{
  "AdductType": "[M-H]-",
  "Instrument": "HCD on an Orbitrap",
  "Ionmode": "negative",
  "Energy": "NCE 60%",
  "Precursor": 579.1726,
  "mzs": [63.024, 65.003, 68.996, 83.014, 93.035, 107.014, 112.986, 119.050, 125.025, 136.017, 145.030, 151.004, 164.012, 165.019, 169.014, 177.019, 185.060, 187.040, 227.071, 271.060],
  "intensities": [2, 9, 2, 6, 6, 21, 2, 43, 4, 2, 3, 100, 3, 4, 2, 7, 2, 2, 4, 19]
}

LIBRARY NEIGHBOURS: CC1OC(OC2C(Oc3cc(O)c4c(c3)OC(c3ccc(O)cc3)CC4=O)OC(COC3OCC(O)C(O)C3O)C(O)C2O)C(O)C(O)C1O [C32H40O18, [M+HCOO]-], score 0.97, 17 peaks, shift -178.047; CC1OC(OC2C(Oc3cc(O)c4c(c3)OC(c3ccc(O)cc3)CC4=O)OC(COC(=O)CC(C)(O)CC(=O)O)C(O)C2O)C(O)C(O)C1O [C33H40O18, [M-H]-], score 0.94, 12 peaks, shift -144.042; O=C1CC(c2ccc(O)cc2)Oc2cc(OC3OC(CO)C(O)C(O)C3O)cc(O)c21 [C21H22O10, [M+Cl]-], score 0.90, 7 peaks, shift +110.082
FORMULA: C27H32O14
FRAGMENTS: 271.060 C15H11O5-; 151.004 C7H3O4-; 119.050 C8H7O-; 107.014 C6H3O2-; 65.003 C4HO-
CLASS: Phenylpropanoids and polyketides > Flavonoids > Flavonoid glycosides
NP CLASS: Shikimates and Phenylpropanoids > Flavonoids
GROUPS: ketone, phenol, alcohol, glycoside, benzene ring
SMILES: CC1OC(OCC2OC(Oc3cc(O)c4c(c3)OC(c3ccc(O)cc3)CC4=O)C(O)C(O)C2O)C(O)C(O)C1O
NAME: Naringenin-7-O-rutinoside
REPORTED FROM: Citrus reticulata, Citrus deliciosa, Citrus unshiu, Citrus maxima and others
